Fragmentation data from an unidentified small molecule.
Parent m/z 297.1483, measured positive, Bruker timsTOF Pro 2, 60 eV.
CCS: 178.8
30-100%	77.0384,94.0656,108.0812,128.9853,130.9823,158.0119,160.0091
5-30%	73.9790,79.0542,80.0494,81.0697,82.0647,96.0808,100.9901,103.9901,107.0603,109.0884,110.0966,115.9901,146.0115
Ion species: [M+H]+. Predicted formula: C14H21ClN4O. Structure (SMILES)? CCOc1nc(N2CC3CCN(C)CC3C2)ncc1Cl.
